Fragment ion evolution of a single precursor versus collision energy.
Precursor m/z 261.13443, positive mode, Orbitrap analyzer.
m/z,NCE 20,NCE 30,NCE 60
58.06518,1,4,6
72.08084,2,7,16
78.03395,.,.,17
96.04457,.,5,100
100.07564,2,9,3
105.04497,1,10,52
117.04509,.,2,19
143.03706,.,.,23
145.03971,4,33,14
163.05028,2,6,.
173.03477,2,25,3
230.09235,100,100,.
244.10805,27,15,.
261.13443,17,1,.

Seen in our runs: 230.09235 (C12H12N3O2+) tops the low-energy scan, 96.04457 (C5H6NO+) tops the high-energy scan.
Adduct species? [M+H]+
Elemental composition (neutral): C13H16N4O2
Best-matching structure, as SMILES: CNC(C)CNC(=O)c1cc(-c2ccccn2)no1
